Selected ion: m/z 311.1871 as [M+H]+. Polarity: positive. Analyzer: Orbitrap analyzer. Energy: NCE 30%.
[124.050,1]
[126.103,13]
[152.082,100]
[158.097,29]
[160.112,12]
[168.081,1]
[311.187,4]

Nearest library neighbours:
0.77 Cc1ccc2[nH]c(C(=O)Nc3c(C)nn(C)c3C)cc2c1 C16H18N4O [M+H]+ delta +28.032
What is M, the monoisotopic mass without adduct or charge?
310.1794
Formulas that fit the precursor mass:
C18H22N4O (+1.5 ppm), C8H20F2N10O (+2.8 ppm), C18H30S2 (+3.0 ppm); 11 CHNOPSFCl formulas within 5 ppm
Molecular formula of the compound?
C18H22N4O
Which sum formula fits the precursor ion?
C18H23N4O+
Peak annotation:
160.112 C11H14N+; 158.097 C11H12N+; 152.082 C7H10N3O+; 126.103 C6H12N3+
Give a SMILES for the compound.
CCc1cc(NC(=O)C(C)c2cn(C)c3ccccc23)n(C)n1
